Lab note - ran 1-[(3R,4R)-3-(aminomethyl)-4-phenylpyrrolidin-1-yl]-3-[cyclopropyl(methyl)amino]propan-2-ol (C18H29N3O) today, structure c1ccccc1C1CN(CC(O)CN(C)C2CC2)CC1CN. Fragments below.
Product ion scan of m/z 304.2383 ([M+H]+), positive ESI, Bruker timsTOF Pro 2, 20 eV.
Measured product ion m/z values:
[86.097|0.44(C5H12N+) 128.107|0.08(C7H14NO+) 130.123|0.17(C7H16NO+) 146.097|0.08(C10H12N+) 158.097|0.05(C11H12N+) 160.112|1.00(C11H14N+) 172.113|0.28(C12H14N+) 189.139|0.76(C12H17N2+) 233.165|0.53(C14H21N2O+) 257.202|0.06(C17H25N2+) 275.212|0.25(C17H27N2O+) 304.239|0.95(C18H30N3O+)]
